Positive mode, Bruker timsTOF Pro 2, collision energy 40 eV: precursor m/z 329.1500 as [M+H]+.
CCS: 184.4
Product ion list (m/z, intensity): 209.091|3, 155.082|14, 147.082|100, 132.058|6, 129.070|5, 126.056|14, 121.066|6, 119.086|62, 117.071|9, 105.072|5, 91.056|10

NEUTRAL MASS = 328.1423
PRECURSOR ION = C18H21N2O4+
FRAGMENTS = 155.082 C7H11N2O2+; 147.082 C10H11O+; 119.086 C9H11+
DIAGNOSTIC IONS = 91.056 = benzyl/tropylium
FORMULA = C18H20N2O4
RDBE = 10
GROUPS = amide; alcohol; benzene ring
SMILES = c1c(C)ccc2c1CCC(C(=O)N1CC(c3cc(CO)on3)C1)O2
